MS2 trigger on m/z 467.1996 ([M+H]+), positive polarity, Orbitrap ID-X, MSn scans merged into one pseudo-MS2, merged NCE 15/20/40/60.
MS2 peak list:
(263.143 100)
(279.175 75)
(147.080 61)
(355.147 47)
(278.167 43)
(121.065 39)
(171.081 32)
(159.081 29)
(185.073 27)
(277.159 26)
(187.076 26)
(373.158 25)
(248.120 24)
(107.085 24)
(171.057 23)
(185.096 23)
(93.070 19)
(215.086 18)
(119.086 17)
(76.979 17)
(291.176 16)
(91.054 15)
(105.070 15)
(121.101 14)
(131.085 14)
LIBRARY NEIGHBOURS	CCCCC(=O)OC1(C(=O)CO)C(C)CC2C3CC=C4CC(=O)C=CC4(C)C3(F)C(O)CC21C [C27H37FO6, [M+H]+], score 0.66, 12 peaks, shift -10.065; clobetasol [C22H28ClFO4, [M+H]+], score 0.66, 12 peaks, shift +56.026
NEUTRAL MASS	466.1922
FORMULA	C25H32ClFO5
SMILES	CCC(=O)OC1(C(=O)CCl)C(C)CC2C3CCC4=CC(=O)C=CC4(C)C3(F)C(O)CC21C
NAME	Clobetasol propionate
